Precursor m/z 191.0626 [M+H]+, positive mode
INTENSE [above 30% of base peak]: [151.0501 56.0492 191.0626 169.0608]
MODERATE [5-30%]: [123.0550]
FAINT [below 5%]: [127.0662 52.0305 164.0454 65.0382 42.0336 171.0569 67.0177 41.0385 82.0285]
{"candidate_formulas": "C7H8F2N2O2 (-0.3 ppm), C12H11Cl (+2.1 ppm), C8H12FO2P (-3.0 ppm), C9H12ClFO (-3.9 ppm)", "formula": "C7H8F2N2O2", "smiles": "Cc1c(C(=O)O)c(C(F)F)nn1C", "instrument": "Orbitrap ID-X", "collision_energy": "NCE 20/30/60 merged"}
